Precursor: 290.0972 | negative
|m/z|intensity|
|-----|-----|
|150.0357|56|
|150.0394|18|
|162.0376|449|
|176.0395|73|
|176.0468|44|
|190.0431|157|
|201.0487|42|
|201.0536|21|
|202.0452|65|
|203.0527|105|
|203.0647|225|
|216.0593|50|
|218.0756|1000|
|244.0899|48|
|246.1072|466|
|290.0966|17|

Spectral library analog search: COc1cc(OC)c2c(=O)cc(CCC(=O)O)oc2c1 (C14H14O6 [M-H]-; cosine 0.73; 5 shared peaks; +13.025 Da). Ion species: [M-H]-. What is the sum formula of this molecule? C14H17N3O2S. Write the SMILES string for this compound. Cc1nc(NC(C)C(=O)O)c2c3c(sc2n1)CCCC3. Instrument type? Bruker timsTOF Pro 2. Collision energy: 40 eV. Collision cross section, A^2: 174.1.
